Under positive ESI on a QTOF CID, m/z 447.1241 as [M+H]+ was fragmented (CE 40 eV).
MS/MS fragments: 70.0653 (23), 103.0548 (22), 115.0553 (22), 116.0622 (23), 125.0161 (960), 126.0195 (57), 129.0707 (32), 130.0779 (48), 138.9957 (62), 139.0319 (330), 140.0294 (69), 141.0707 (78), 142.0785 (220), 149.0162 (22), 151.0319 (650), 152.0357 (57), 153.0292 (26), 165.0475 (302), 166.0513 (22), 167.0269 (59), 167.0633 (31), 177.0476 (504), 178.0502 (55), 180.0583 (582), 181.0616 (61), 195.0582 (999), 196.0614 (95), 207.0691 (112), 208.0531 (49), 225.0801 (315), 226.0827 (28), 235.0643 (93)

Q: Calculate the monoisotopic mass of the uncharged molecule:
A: 446.1164
Q: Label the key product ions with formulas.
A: 195.0582 C11H12ClO+; 151.0319 C9H8Cl+; 125.0161 C7H6Cl+
Q: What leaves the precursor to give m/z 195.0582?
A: C12H13ClN2O2
Q: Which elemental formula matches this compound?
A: C23H24Cl2N2O3
Q: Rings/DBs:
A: 12
Q: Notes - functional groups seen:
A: amide; lactam; benzene ring; aryl chloride
Q: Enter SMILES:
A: O=C1C(NC(=O)C2(c3ccccc3Cl)CCOCC2)CCCN1c1ccccc1Cl
